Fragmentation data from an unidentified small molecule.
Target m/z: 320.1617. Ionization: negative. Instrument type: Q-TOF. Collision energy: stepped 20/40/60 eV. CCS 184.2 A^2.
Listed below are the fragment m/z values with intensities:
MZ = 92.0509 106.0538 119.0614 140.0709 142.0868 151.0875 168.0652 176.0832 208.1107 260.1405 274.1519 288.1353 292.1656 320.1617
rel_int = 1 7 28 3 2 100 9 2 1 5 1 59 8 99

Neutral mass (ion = [M-H]-): 320.1617 + 1.0073 = 321.1690 Da.
25 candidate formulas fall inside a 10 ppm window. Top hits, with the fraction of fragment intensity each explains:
C16H23N3O4 +0.4 ppm, 100%
C10H24N7O3P +3.6 ppm, 100%
C14H28NO5P -4.8 ppm, 100%
Tie-break: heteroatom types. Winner C16H23N3O4 (+0.4 ppm, RDBE 7); runner-up C10H24N7O3P needs more element kinds.
Observed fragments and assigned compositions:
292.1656 C15H22N3O3-, loss of carbon monoxide (CO)
288.1353 C15H18N3O3-, loss of methanol (CH4O)
260.1405 C14H18N3O2-, loss of C2H4O2
168.0652 C8H10NO3-, loss of C8H12N2O
151.0875 C8H11N2O-, loss of C8H11NO3
119.0614 C7H7N2-, loss of C9H15NO4
106.0538 C6H6N2-, loss of C10H16NO4
These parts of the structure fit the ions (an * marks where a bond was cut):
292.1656 *CCc1ccnc(NC(=O)CN2CCCCC(O)C2=O)c1
288.1353 *CCc1ccnc(NC(=O)CN2CCCCC(O)C2=O)c1
260.1405 *Cc1ccnc(NC(=O)CN2CCCCC(*)C2=O)c1
168.0652 *C(=O)CN1CCCCC(O)C1=O
The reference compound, COCCc1ccnc(NC(=O)CN2CCCCC(O)C2=O)c1, has the formula C16H23N3O4.
